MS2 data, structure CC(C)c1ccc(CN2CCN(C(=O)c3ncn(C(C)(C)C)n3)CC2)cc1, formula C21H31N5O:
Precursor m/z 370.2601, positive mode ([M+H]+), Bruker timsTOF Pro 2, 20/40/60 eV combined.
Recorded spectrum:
+++, over 30%	105.070 [C8H9+]	133.102 [C10H13+]	314.199 [C17H24N5O+]	370.261 [C21H32N5O+]
++, 5 to 30%	91.055 [C7H7+]	117.070 [C9H9+]	118.078 [C9H10+]	180.089 [C7H10N5O+]
+, up to 5%	115.055 [C9H7+]	131.086 [C10H11+]	182.105 [C7H12N5O+]	238.167 [C11H20N5O+]
Ion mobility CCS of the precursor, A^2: 206.9
